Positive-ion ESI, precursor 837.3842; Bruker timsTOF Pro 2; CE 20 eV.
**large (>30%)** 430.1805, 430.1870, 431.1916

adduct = [2M+Na]+
neutral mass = 407.1957
formula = C22H25N5O3
precursor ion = C44H50N10NaO6+
